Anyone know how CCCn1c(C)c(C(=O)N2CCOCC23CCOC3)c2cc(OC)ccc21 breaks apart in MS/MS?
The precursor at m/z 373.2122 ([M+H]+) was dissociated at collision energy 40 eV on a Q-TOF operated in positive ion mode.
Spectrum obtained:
83.050 : 52 C5H7O+
100.040 : 32 C4H6NO2+
140.071 : 33 C7H10NO2+
170.082 : 60 C8H12NO3+
173.048 : 22
188.072 : 159 C11H10NO2+
215.095 : 21 C13H13NO2+
216.103 : 22 C13H14NO2+
230.118 : 1000 C14H16NO2+
358.189 : 20 C20H26N2O4+
373.214 : 342 C21H29N2O4+
Collision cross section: 189.4
